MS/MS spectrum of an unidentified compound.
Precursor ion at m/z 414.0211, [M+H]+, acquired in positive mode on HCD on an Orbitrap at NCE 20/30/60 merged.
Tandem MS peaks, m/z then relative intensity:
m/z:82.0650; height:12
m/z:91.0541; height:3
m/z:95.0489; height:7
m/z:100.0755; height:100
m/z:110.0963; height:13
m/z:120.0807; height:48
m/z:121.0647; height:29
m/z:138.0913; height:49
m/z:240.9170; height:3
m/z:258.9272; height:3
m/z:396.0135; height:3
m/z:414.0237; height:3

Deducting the [M+H]+ adduct from the precursor gives 414.0211 - 1.0073 = 413.0138 Da.
Allowing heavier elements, C16H17BrClN3O3 fits at -0.9 ppm (RDBE 9).
Annotated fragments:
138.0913 C8H12NO+, loss of C8H6BrClN2O2
121.0647 C8H9O+, loss of C8H9BrClN3O2
120.0807 C8H10N+, loss of C8H8BrClN2O3
110.0963 C7H12N+, loss of C9H6BrClN2O3
100.0755 C5H10NO+, loss of C11H8BrClN2O2
Suggested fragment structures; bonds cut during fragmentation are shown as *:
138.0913 *CC(=O)CC1NCCCC1*
100.0755 *C1NCCCC1O
Annotated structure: Halofuginone (C16H17BrClN3O3), O=C(CC1NCCCC1O)Cn1cnc2cc(Br)c(Cl)cc2c1=O
Assign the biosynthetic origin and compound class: Alkaloids > Anthranilic acid alkaloids
Which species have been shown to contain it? Hydrangea febrifuga
